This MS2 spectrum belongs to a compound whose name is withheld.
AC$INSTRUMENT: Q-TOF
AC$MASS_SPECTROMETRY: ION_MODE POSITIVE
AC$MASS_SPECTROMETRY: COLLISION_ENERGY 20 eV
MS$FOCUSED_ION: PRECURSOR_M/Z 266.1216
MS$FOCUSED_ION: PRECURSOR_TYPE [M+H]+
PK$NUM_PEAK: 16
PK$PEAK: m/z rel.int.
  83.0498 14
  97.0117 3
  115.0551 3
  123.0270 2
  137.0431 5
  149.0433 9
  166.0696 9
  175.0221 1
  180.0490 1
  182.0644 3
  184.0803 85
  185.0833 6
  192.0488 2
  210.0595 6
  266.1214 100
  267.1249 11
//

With [M+H]+ as the ion type, we get M = 266.1216 - 1.0073 = 265.1143.
My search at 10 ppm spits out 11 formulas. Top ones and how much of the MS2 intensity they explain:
C11H20FNO3S -1.8 ppm, 64%
C14H19NO2S +2.5 ppm, 89%
C11H17F2NO4 +6.6 ppm, 69%
C7H16FN7OS +8.4 ppm, 89%
Fragment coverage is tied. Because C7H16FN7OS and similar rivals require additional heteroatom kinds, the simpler C14H19NO2S is chosen (+2.5 ppm; RDBE 6).
Proposed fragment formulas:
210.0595 C10H12NO2S+, loss of C4H8
184.0803 C9H14NOS+, loss of C5H6O
166.0696 C9H12NS+, loss of C5H8O2
149.0433 C9H9S+, loss of C5H11NO2
137.0431 C8H9S+, loss of C6H11NO2
83.0498 C5H7O+, loss of C9H13NOS
Possible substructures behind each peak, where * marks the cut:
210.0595 *C(=O)N1CC(CO)C(c2ccsc2)C1
184.0803 *N1CC(CO)C(c2ccsc2)C1
166.0696 *CC1CN(*)CC1c1ccsc1
83.0498 *C(=O)C1CC1C
What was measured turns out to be CC1CC1C(=O)N1CC(CO)C(c2ccsc2)C1, i.e. C14H19NO2S.
